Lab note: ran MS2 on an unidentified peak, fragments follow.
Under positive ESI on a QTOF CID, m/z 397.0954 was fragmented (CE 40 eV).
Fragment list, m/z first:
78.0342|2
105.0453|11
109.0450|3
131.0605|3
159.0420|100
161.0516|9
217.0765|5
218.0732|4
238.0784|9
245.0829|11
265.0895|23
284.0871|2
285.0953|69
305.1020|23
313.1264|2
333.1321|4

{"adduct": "[M+H]+", "formula": "C17H15F3N4O2S", "groups": "benzene ring; pyridine; trifluoromethyl", "smiles": "CCn1c(-c2ccccn2)nnc1S(=O)(=O)Cc1cccc(C(F)(F)F)c1"}
